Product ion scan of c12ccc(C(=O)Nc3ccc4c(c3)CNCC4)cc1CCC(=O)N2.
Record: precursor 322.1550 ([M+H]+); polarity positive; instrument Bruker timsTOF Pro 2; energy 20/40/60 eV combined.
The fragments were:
91.054/55; 104.050/38; 117.057/61; 118.065/194; 120.081/43; 132.081/26; 146.061/145; 174.056/999; 293.129/78; 322.156/676
